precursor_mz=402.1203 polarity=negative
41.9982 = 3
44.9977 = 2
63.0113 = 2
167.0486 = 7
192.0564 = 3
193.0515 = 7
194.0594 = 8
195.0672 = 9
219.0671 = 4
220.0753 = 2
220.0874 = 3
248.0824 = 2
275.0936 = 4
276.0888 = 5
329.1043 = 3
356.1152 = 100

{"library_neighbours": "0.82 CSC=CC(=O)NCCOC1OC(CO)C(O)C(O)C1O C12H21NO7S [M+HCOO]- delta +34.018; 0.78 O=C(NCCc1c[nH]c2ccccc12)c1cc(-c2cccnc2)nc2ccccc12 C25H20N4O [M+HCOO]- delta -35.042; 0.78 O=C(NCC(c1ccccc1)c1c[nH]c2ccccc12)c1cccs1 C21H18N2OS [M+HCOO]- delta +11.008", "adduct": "[M+HCOO]-", "neutral_mass": "357.1226", "formula": "C20H15N5O2", "fragments": "356.1152 C20H14N5O2-, 276.0888 C15H10N5O-, 275.0936 C16H11N4O-, 219.0671 C13H7N4-, 195.0672 C11H7N4-, 194.0594 C11H6N4-, 193.0515 C11H5N4-, 167.0486 C10H5N3-", "diagnostic_ions": "41.9982 = cyanate", "rdbe": "16", "smiles": "n1cc2c(C(=O)NCC#C)cc(-c3cccnc3)nc2n1Cc1ccco1", "instrument": "Orbitrap ID-X, MSn scans merged into one pseudo-MS2", "collision_energy": "merged NCE 15/20/40/60"}
